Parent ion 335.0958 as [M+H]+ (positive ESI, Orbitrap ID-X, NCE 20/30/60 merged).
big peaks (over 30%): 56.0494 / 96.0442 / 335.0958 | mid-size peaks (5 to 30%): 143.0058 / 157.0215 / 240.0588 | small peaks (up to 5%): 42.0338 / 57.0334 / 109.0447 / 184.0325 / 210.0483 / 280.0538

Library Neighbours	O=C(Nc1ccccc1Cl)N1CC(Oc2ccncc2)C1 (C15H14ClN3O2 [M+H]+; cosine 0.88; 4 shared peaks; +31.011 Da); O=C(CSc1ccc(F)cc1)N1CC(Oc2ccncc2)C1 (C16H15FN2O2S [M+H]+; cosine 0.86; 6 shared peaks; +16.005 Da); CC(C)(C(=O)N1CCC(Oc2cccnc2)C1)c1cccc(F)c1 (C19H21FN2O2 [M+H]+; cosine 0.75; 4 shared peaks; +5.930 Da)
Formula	C17H16ClFN2O2
Fragments	240.0588 C12H12ClFNO+; 157.0215 C8H7ClF+; 143.0058 C7H5ClF+; 96.0442 C5H6NO+; 56.0494 C3H6N+
Rdbe	10
Smiles	O=C(CCc1ccc(F)c(Cl)c1)N1CC(Oc2ccncc2)C1
Name	3-(3-chloro-4-fluorophenyl)-1-[3-(pyridin-4-yloxy)azetidin-1-yl]propan-1-one
